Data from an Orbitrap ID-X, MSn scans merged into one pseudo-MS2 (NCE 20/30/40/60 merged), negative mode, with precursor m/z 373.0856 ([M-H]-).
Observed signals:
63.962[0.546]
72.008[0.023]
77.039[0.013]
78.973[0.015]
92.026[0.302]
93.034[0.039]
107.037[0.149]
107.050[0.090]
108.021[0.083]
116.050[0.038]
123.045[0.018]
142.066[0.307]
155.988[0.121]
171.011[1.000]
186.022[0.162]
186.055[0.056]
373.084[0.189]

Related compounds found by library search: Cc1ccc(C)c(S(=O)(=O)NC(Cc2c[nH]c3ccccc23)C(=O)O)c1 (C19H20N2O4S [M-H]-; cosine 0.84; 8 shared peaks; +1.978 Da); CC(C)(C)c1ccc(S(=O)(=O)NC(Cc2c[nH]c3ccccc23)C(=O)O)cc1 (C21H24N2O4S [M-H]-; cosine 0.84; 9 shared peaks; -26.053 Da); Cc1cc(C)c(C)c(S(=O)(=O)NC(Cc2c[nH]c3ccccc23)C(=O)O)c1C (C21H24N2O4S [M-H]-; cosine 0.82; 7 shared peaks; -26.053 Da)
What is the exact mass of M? 374.0936
Write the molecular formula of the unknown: C18H18N2O5S
Identify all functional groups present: carboxylic acid; methoxy; sulfonamide; benzene ring; indole
Structure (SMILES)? O=C(O)C(Cc1c[nH]c2ccccc12)NS(=O)(=O)c1ccc(OC)cc1
